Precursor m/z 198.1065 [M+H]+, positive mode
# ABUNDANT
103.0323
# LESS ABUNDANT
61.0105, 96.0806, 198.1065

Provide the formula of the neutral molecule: C9H15N3S. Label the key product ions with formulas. 103.0323 C3H7N2S+; 96.0806 C6H10N+. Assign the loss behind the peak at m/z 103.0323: C6H9N. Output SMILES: C#CC(C)(C)N1CN=C(SC)NC1. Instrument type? Orbitrap ID-X. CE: NCE 15.
